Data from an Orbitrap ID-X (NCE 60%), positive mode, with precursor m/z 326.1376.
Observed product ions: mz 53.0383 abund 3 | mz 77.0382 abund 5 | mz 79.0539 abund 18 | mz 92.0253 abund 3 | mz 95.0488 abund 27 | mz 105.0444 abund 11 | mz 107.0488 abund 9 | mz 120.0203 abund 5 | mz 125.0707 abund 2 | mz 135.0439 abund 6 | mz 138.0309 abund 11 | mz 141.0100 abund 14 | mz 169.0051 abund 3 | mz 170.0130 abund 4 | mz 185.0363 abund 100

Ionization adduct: [M+H]+
Molecular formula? C14H20ClN5O2
Which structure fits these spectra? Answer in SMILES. CCCCn1nnnc1NCc1cc(Cl)c(OC)c(OC)c1
Exam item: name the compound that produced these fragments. 1-butyl-N-(3-chloro-4,5-dimethoxybenzyl)-1H-tetrazol-5-amine
